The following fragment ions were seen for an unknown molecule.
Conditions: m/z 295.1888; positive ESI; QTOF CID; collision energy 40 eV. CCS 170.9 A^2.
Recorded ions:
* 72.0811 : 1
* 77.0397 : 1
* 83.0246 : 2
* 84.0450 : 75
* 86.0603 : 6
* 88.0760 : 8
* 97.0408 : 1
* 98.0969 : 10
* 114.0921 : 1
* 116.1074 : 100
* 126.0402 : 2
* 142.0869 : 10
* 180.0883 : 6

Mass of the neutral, [M+H]+ basis: 295.1888 - 1.0073 = 294.1815 Da
Entry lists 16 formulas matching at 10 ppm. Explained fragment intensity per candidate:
C10H23FN6O3 -0.1 ppm, 96%
C11H27N4O3P -1.9 ppm, 98%
C13H22N6O2 +3.7 ppm, 100%
C10H26N6O2S -7.7 ppm, 95%
Rather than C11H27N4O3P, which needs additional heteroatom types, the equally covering C13H22N6O2 is selected (+3.7 ppm, RDBE 6).
Interpreting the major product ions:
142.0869 C7H12NO2+, loss of C6H11N5
116.1074 C6H14NO+, loss of C7H9N5O
98.0969 C6H12N+, loss of C7H11N5O2
88.0760 C4H10NO+, loss of C9H13N5O
84.0450 C4H6NO+, loss of C9H17N5O
We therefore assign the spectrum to c1(CNC(=O)N2CCCOCC2C)nnnn1CC1CC1, a compound of formula C13H22N6O2.
